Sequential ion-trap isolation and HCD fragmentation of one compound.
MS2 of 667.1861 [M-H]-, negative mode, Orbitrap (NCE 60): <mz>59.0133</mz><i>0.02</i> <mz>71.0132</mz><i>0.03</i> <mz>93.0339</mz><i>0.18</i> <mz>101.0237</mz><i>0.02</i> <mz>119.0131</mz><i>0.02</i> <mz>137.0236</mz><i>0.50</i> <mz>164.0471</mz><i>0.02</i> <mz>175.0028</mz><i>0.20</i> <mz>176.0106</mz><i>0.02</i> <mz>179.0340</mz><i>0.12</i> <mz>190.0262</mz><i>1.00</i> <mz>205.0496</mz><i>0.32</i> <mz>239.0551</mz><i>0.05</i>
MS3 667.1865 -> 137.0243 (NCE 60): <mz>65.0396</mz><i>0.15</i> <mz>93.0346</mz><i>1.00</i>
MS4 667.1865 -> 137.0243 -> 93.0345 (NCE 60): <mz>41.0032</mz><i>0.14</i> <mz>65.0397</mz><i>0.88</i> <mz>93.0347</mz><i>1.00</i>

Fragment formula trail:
C30H35O17- -(C23H30O14)-> C7H5O3- -(CO2)-> C6H5O-
FORMULA	C30H36O17
CLASS	Phenylpropanoids and polyketides / Cinnamic acids and derivatives
NAME	Tenuifoliside B
SMILES	c1(O)ccc(C(=O)OCC2OC(OC3(CO)OC(CO)C(O)C3OC(=O)C=Cc3cc(OC)c(O)c(OC)c3)C(O)C(O)C2O)cc1
MAIN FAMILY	Polygalaceae
